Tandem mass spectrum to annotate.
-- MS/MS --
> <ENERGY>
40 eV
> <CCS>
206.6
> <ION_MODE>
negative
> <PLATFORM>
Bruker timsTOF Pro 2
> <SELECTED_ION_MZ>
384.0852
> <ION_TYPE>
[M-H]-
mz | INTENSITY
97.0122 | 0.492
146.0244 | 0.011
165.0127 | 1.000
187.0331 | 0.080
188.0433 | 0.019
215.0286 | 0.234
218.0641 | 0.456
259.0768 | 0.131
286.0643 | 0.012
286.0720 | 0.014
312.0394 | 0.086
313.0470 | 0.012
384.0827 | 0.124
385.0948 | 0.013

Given [M-H]-, one obtains M = 384.0852 + 1.0073 = 385.0925 Da.
Within 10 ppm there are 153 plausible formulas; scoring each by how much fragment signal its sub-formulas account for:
C14H22F2NO5PS +0.1 ppm, 100%
C17H13F2N7S +0.9 ppm, 100%
C19H19N3O2S2 +1.6 ppm, 100%
C11H15N9O5S +2.1 ppm, 100%
C15H15F3N5O2P +2.4 ppm, 100%
Although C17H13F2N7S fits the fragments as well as C19H19N3O2S2 does, the formula is C19H19N3O2S2 (+1.6 ppm, RDBE 12).
Interpreting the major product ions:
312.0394 C16H12N2OS2-, loss of C3H6NO
215.0286 C11H7N2OS-, loss of C8H11NOS
187.0331 C10H7N2S-, loss of C9H11NO2S
97.0122 C5H5S-, loss of C14H13N3O2S
Substructures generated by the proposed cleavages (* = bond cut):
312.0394 *Cc1ccc(-c2csc(NC(=O)c3ccc(C)s3)n2)cc1
215.0286 *Cc1ccc(-c2csc(NC(*)=O)n2)cc1
187.0331 *Cc1ccc(-c2csc(N*)n2)cc1
97.0122 *c1ccc(C)s1
Pretty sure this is CC(=O)NCCc1ccc(-c2csc(NC(=O)c3ccc(C)s3)n2)cc1 - formula checks out as C19H19N3O2S2.
